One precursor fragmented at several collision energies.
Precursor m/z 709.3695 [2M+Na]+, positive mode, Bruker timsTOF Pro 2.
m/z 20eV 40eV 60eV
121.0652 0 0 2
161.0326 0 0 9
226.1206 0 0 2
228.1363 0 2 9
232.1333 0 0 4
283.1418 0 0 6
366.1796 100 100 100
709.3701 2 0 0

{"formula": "C19H25N3O3", "smiles": "COc1ccc(C2CCCCCN2C(=O)NCc2cc(C)on2)cc1"}
